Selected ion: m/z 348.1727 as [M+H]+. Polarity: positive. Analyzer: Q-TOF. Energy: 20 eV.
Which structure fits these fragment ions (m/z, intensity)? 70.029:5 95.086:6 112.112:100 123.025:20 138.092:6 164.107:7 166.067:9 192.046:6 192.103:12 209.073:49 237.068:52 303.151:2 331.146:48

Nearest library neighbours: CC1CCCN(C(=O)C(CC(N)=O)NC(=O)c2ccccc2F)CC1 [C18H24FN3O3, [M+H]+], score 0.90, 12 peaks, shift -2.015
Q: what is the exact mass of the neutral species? 347.1645
Formula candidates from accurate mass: C18H22FN3O3 (+2.6 ppm), C12H24F3N3O5 (-4.0 ppm), C12H27ClFN3O5 (+8.9 ppm); 52 CHNOPSFCl formulas within 10 ppm
Molecular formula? C18H22FN3O3
Give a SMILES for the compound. NC(=O)CC(NC(=O)c1ccccc1F)C(=O)N1CCCC2(CC2)C1
